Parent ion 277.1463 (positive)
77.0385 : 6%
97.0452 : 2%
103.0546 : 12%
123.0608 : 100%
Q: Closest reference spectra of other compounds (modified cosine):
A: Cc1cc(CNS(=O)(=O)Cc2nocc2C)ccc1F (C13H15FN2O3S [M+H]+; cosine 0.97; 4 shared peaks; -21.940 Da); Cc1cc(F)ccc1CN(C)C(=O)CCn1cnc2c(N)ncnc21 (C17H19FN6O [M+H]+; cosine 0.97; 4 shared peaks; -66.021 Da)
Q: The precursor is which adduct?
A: [M+H]+
Q: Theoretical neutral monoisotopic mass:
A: 276.1386
Q: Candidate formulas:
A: C14H17FN4O (+1.4 ppm), C11H18F2N4O2 (-2.7 ppm), C13H22ClFN2O (-5.2 ppm), C15H26Cl2 (-7.7 ppm); 16 CHNOPSFCl formulas within 10 ppm
Q: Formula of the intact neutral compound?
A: C14H17FN4O
Q: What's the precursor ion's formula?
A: C14H18FN4O+
Q: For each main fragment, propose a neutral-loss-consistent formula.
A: 123.0608 C8H8F+, 103.0546 C8H7+, 77.0385 C6H5+
Q: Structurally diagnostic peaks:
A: 77.0385 = phenyl
Q: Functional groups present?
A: amide, benzene ring, aryl fluoride
Q: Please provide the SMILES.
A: CCCc1nc(C(N)=O)nn1Cc1ccc(F)cc1C
Q: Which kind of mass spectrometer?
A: Bruker timsTOF Pro 2
Q: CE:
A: 40 eV
Q: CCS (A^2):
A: 164.2
